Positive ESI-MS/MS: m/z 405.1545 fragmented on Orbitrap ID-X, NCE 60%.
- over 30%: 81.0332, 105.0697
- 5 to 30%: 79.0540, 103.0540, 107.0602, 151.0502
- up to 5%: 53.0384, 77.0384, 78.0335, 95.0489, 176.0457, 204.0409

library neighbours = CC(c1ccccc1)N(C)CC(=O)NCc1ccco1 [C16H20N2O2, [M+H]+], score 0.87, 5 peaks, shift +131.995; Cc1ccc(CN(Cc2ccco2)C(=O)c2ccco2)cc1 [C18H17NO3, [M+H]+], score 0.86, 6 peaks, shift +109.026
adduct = [M+H]+
formula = C22H20N4O4
precursor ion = C22H21N4O4+
smiles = c1ccccc1CCn1c(=O)c2ncccc2n(CC(=O)NCc2ccco2)c1=O
